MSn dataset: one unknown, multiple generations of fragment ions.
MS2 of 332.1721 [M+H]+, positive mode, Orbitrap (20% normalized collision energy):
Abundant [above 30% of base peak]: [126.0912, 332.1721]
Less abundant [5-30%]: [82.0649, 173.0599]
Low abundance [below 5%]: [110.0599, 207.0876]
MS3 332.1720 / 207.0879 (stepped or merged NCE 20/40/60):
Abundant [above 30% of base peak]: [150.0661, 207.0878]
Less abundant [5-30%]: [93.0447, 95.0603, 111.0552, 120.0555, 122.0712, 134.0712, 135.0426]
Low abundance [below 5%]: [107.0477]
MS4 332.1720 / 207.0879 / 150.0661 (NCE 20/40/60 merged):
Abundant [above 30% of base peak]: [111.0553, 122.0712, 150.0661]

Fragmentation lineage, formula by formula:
C16H22N5O3+, minus C7H11NO gives C9H11N4O2+, minus C2H3NO gives C7H8N3O+
Anyone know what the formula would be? C16H21N5O3. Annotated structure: C1NCCC1CCC(=O)Nc1cnc2c(c1)c(=O)n(C)c(=O)n2C.
